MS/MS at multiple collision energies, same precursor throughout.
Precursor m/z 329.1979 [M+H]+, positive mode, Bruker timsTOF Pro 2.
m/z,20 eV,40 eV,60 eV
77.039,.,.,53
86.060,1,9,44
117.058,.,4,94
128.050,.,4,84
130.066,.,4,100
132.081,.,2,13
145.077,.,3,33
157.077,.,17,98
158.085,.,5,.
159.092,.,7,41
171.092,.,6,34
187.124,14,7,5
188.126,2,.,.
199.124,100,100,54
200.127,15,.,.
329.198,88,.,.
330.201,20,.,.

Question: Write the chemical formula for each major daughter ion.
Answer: 199.124 C13H15N2+; 187.124 C12H15N2+; 171.092 C11H11N2+; 159.092 C10H11N2+; 157.077 C10H9N2+; 145.077 C9H9N2+; 128.050 C9H6N+; 86.060 C4H8NO+
Question: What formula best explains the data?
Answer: C18H24N4O2
Question: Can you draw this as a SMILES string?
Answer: C(NC(=O)C1COCCN1)c1cn(-c2ccccc2)nc1C(C)C
